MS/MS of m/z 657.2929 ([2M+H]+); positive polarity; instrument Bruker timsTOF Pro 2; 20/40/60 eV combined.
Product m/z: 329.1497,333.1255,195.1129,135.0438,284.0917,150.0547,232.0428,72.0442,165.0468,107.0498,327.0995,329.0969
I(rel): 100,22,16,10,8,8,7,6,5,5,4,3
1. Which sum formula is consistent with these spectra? C18H20N2O4
2. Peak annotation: 329.1497 C18H21N2O4+, 195.1129 C10H15N2O2+, 135.0438 C8H7O2+
3. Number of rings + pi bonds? 10
4. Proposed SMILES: COc1cc(C(=O)N(C)C)ccc1NC(=O)C1CC1c1ccco1
